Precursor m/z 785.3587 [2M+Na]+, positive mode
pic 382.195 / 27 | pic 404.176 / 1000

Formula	C22H24FN3O2
Instrument	Bruker timsTOF Pro 2
Collision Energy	stepped 20/40/60 eV
Ccs	271.6
